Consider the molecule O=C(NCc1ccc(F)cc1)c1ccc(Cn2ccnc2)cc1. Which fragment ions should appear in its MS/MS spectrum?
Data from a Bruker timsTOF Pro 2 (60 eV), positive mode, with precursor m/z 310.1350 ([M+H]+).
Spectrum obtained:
65.0387:5 90.0465:14 91.0544:100 97.0451:6 109.0450:40 124.0564:5 183.0606:7 196.0685:10
